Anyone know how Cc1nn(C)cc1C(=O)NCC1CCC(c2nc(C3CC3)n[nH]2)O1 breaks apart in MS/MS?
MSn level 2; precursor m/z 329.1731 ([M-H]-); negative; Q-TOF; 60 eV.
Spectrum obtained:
intense (30-100%) at m/z 148.088 [C8H10N3-].
moderate (5-30%) at m/z 147.080, 121.064, 95.061 [C5H7N2-].
faint (0-5%) at m/z 134.072 [C7H8N3-], 122.072 [C6H8N3-], 108.057 [C5H6N3-].
CCS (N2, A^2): 182.3
